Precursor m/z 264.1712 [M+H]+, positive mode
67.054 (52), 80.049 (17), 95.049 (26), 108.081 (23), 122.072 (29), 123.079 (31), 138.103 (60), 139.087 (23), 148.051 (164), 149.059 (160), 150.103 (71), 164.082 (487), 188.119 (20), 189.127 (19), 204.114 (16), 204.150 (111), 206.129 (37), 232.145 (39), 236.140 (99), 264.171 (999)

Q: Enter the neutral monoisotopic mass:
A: 263.1634
Q: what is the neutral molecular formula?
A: C14H21N3O2
Q: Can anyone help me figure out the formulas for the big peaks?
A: 236.140 C12H18N3O2+; 232.145 C13H18N3O+; 204.150 C12H18N3+; 164.082 C8H10N3O+; 150.103 C8H12N3+; 148.051 C7H6N3O+; 138.103 C7H12N3+; 67.054 C5H7+
Q: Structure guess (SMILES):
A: COCC1(C(=O)Nc2cnc(C(C)C)nc2)CCC1
Q: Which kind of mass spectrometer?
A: Bruker timsTOF Pro 2
Q: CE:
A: stepped 20/40/60 eV
Q: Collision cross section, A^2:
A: 166.6
